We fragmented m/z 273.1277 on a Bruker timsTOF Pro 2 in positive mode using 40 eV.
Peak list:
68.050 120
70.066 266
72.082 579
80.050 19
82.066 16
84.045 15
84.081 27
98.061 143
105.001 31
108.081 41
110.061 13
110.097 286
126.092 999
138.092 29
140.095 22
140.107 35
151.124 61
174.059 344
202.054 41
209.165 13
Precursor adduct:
[M+H]+
Elemental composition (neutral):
C12H20N2O3S
Compound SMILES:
O=C(C1CCN(S(=O)(=O)C2CC2)C1)N1CCCC1
What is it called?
1-(cyclopropanesulfonyl)-3-(pyrrolidine-1-carbonyl)pyrrolidine
